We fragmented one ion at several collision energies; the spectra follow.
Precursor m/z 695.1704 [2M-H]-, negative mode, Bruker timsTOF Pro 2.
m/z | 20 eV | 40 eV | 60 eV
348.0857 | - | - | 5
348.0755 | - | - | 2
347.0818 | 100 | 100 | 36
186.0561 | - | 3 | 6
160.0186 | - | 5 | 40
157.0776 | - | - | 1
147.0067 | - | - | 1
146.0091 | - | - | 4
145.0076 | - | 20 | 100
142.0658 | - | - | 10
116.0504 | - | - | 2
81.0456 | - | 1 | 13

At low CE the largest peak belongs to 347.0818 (C15H15N4O4S-); by high CE, 145.0076 (C4H5N2O2S-) is largest.
Question: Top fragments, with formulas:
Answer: 347.0818 C15H15N4O4S-; 160.0186 C4H6N3O2S-; 145.0076 C4H5N2O2S-; 81.0456 C4H5N2-
Question: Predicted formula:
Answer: C15H16N4O4S
Question: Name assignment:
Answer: (2S)-3-(1H-indol-3-yl)-2-(1-methyl-1H-pyrazole-5-sulfonamido)propanoic acid
Question: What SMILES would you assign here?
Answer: Cn1nccc1S(=O)(=O)NC(Cc1c[nH]c2ccccc12)C(=O)O
